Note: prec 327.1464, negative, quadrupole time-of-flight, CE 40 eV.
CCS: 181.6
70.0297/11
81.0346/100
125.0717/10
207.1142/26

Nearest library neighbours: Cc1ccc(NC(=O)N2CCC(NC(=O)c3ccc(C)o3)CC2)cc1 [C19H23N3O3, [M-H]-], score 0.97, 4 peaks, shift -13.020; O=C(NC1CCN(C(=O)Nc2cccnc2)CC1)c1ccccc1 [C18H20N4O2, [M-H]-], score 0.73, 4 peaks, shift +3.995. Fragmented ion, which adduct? [M-H]-. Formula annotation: C17H20N4O3. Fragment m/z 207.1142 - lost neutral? C6H4N2O. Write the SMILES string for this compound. Cc1ccc(C(=O)NC2CCN(C(=O)Nc3ccncc3)CC2)o1.
